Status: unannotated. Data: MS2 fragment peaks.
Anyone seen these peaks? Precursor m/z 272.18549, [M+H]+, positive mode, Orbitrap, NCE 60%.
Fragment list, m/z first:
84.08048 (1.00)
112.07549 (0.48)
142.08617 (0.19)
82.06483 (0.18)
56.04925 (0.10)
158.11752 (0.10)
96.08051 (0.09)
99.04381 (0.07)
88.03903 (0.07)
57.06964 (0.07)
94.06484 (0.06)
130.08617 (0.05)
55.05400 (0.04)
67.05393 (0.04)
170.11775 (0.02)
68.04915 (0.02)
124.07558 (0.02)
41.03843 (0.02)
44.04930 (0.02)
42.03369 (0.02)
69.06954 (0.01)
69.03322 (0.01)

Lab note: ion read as [M+H]+, so M = 272.18549 - 1.0073 = 271.1782 Da.
2 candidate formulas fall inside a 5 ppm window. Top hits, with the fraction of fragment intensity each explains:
C14H25NO4 -0.5 ppm, 100%
C15H26FNS +4.5 ppm, 62%
In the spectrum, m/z 112.07549 is attributed to C6H10NO+ from C14H25NO4, which C15H26FNS cannot reproduce.
Best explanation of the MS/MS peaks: C14H25NO4 (-0.5 ppm, RDBE 3).
Fragment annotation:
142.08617 C7H12NO2+, loss of C7H14O2
112.07549 C6H10NO+, loss of C8H16O3
84.08048 C5H10N+, loss of C9H16O4; tetrahydropyridinium (piperidine type)
82.06483 C5H8N+, loss of C9H18O4
56.04925 C3H6N+, loss of C11H20O4
Taken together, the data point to Ethyl 1-(2-butan-2-yloxyacetyl)piperidine-4-carboxylate (C14H25NO4; CCOC(=O)C1CCN(C(=O)COC(C)CC)CC1).
